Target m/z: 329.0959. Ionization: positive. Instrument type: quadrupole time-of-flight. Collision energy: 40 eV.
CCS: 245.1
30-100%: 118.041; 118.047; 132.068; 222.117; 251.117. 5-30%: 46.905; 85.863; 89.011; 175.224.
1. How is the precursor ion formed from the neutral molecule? [M+H]+
2. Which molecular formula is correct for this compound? C17H16N2O3S
3. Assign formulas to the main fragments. 251.117 C16H15N2O+, 132.068 C8H8N2+, 118.041 C8H6O+
4. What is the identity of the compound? N-(1H-indol-5-yl)-4-(methanesulfonylmethyl)benzamide
5. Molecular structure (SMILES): CS(=O)(=O)Cc1ccc(C(=O)Nc2ccc3[nH]ccc3c2)cc1
